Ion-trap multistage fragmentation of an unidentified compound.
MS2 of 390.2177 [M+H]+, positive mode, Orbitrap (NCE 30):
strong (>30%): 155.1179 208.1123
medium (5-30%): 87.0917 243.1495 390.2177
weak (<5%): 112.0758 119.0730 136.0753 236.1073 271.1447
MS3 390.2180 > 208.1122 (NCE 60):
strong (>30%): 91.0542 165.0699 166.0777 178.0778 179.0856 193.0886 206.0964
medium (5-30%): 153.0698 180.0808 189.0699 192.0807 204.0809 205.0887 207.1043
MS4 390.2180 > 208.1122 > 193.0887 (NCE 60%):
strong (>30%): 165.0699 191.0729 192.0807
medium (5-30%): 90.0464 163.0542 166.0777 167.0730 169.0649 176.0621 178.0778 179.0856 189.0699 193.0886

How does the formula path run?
C24H28N3O2+ -(C9H14N2O2)-> C15H14N+ -(CH3)-> C14H11N+
Q: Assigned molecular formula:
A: C24H27N3O2
Q: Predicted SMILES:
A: O=C(C1CC1)N1CCN(C(=O)C(c2ccccc2)N2CCc3ccccc32)CC1
